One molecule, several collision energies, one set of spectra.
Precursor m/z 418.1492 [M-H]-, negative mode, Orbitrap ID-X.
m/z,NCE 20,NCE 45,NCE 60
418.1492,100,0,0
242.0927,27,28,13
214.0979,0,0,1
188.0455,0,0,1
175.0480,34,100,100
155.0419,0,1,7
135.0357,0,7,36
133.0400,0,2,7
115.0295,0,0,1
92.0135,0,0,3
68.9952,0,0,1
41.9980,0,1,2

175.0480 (C7H6F3N2-) becomes the base peak at high energy, while 418.1492 (C20H19F3N5O2-) holds that role at low energy.
FORMULA: C20H20F3N5O2
SMILES: o1cccc1-c1cc(C(=O)N2CCCC(N(C)c3ncccc3C(F)(F)F)C2)n[nH]1
